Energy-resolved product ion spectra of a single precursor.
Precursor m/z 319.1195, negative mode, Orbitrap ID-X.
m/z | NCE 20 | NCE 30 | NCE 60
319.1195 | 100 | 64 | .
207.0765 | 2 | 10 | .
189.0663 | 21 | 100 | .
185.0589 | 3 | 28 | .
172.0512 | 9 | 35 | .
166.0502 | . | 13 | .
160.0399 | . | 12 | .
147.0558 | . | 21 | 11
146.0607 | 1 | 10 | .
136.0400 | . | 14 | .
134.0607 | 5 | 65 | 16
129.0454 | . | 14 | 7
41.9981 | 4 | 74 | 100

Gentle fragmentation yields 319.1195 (C18H15N4O2-) as the main ion, while stronger fragmentation makes 41.9981 (CNO-) the main ion.
Adduct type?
[M-H]-
For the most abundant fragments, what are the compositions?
189.0663 C10H9N2O2-, 185.0589 C10H7N3O-, 172.0512 C9H6N3O-, 146.0607 C9H8NO-, 134.0607 C8H8NO-, 129.0454 C8H5N2-, 41.9981 CNO-
What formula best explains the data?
C18H16N4O2
Putative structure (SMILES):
NC(=O)c1cccc(CCNC(=O)c2ccc3nccnc3c2)c1
